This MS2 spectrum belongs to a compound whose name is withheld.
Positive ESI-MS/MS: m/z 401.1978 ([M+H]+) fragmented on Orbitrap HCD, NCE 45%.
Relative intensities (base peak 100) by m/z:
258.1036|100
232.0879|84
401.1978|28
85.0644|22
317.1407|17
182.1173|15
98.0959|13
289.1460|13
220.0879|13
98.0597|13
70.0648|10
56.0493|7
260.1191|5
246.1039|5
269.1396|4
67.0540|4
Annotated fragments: 317.1407 C16H18FN4O2+, 258.1036 C14H13FN3O+, 232.0879 C12H11FN3O+, 182.1173 C10H16NO2+, 85.0644 C5H9O+. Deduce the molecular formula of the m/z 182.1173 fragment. C10H16NO2+. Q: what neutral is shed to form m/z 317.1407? C5H8O. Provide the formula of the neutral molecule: C21H25FN4O3. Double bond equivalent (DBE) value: 11. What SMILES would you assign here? C1(N(C)C(=O)C2CCCCO2)CN(c2ncnc(-c3ccc(OC)cc3)c2F)C1.
